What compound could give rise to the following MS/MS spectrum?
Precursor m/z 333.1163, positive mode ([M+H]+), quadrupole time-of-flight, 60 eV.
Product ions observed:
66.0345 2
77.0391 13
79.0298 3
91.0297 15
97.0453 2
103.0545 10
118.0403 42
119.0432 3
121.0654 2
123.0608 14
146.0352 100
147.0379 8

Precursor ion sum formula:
C16H15F2N4O2+
Major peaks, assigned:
146.0352 C7H4N3O+, 123.0608 C8H8F+, 118.0403 C6H4N3+
Fingerprint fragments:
77.0391 = phenyl
What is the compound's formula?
C16H14F2N4O2
Can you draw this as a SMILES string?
Cc1ccc(OC(F)F)c(CNC(=O)c2cnn3cccnc23)c1
